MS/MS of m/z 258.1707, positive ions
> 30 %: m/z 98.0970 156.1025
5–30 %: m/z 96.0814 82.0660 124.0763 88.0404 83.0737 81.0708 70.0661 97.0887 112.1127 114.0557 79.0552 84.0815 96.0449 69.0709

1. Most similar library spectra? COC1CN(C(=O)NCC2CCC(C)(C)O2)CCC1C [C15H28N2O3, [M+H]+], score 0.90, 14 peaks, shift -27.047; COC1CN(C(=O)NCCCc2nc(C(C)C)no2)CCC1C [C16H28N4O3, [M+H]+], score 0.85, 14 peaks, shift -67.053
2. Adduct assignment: [M+H]+
3. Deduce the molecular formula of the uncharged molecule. C13H23NO4
4. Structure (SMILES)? CCC(C(=O)OC)C(=O)N1CCC(C)C(OC)C1
5. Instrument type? Bruker timsTOF Pro 2
6. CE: 40 eV
7. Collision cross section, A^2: 154.8
